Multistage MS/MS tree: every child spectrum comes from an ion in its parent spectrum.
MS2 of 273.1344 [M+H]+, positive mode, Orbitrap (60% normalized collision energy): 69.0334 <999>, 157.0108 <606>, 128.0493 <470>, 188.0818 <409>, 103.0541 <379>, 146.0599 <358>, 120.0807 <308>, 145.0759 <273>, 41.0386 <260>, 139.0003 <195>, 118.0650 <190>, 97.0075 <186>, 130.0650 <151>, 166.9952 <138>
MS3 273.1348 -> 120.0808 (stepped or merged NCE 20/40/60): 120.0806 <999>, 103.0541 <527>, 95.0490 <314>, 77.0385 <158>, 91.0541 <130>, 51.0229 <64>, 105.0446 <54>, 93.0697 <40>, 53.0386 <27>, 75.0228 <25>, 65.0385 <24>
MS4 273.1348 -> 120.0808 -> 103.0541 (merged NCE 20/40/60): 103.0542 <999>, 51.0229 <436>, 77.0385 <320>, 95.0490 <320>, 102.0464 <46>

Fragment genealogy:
C14H17N4O2+ -(C6H7N3O2)-> C8H10N+ -(H3N)-> C8H7+
{"formula": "C14H16N4O2", "smiles": "O=C(NC(Cc1ccccc1)c1n[nH]c(=O)[nH]1)C1CC1"}
